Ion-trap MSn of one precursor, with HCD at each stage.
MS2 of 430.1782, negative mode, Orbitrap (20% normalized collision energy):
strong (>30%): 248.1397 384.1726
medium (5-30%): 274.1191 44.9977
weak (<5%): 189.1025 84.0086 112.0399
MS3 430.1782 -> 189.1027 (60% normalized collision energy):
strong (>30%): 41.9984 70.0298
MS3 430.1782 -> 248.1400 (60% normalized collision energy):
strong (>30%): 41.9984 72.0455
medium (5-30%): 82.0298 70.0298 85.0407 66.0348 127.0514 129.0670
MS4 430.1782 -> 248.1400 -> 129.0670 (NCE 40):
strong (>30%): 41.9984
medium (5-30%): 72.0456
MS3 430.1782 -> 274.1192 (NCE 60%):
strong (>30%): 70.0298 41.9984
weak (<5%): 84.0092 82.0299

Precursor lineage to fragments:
C22H25FN3O5- -(C11H12FNO4)-> C11H13N2O-
C22H25FN3O5- -(C9H7FO3)-> C13H18N3O2- -(C8H9N)-> C5H9N2O2-
C22H25FN3O5- -(C8H9FO2)-> C14H16N3O3-
Adduct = [M+HCOO]-
Formula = C21H24FN3O3
Smiles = CCc1cnccc1CNC(=O)C1CC(O)CN1C(=O)Cc1ccccc1F
